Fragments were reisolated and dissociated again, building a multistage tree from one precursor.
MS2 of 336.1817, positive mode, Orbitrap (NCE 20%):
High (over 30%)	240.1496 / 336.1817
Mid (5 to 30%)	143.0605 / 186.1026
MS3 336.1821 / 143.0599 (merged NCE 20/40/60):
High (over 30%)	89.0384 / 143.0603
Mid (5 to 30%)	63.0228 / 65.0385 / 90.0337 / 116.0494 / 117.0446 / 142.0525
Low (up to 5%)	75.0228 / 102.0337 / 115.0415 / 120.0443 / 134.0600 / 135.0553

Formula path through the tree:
C19H22N5O+, minus C10H15N3O gives C9H7N2+
1. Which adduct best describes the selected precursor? [M+H]+
2. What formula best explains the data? C19H21N5O
3. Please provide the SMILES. c1cnc(OCC2CCCN(Cc3ccc4nccnc4c3)C2)cn1
